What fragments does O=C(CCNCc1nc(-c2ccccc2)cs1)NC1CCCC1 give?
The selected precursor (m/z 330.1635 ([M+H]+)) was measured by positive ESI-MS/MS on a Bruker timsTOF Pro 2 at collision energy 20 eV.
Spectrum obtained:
strong (>30%): 169.134 [C9H17N2O+] 191.064 [C10H11N2S+] 330.164 [C18H24N3OS+]
medium (5-30%): 140.108 [C8H14NO+] 162.038 [C9H8NS+] 174.038 [C10H8NS+] 203.064 [C11H11N2S+] 245.075 [C13H13N2OS+]
weak (<5%): 128.108 [C7H14NO+]
